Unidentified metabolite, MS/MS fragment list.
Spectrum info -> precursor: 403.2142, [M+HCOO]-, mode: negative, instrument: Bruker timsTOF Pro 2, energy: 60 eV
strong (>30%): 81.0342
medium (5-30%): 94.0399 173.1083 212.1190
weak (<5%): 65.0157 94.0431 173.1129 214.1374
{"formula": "C20H27FN4O", "smiles": "CN1CCN(C(=O)CC2CCN(Cc3ccc(C#N)c(F)c3)CC2)CC1"}
